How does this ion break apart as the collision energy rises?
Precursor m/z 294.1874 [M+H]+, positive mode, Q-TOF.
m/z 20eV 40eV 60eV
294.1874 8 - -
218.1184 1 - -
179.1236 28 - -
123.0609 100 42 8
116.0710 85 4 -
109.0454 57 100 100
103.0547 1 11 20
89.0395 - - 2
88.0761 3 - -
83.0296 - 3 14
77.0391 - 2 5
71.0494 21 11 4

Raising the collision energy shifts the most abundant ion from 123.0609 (C8H8F+) to 109.0454 (C7H6F+).
formula	C17H24FNO2
smiles	CC(C)(C)CC(NC(=O)C1CCCO1)c1ccc(F)cc1
name	N-[1-(4-fluorophenyl)-3,3-dimethylbutyl]oxolane-2-carboxamide
